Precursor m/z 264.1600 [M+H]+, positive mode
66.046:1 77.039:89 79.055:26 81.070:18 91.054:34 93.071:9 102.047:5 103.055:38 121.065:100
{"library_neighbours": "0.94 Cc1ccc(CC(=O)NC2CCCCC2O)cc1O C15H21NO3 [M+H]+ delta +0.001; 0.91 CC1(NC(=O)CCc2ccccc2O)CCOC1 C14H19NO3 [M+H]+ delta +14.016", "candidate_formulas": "C12H22FNO4 (-2.1 ppm), C15H21NO3 (+2.2 ppm), C13H23F2NS (+3.0 ppm), C13H18FN5 (-7.2 ppm); 8 CHNOPSFCl formulas within 10 ppm", "formula": "C15H21NO3", "rdbe": "6", "smiles": "Oc1cc(CC(=O)NC2CCC(O)CC2)ccc1C", "instrument": "Bruker timsTOF Pro 2", "collision_energy": "60 eV", "ccs": "167.8"}
